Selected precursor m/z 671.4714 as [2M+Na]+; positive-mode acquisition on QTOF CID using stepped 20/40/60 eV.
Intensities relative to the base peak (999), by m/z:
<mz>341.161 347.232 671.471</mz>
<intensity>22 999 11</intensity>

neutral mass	324.2413
formula	C18H32N2O3
fragments	347.232 C18H32N2NaO3+
rdbe	4
